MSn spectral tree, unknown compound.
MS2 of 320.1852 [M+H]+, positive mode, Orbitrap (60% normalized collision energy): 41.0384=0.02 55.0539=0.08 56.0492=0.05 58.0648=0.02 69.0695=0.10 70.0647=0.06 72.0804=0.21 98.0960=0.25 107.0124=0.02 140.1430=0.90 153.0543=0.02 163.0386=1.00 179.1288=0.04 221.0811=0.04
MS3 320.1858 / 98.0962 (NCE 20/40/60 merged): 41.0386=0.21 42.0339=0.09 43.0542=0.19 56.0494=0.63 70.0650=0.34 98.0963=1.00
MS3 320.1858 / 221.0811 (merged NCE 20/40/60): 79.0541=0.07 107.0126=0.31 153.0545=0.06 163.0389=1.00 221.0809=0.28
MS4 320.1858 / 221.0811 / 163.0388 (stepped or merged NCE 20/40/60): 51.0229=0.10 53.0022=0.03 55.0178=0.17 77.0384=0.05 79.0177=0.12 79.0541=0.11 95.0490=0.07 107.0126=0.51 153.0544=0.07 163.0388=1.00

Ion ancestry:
C18H26NO4+, minus C12H14O4 gives C6H12N+
C18H26NO4+, minus C6H13N gives C12H13O4+, minus C3H6O gives C9H7O3+
Question: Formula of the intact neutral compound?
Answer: C18H25NO4
Question: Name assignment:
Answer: 1-(4-methylpiperidin-1-yl)propan-2-yl 2,3-dihydro-1,4-benzodioxine-6-carboxylate
Question: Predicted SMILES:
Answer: CC1CCN(CC(C)OC(=O)c2ccc3c(c2)OCCO3)CC1
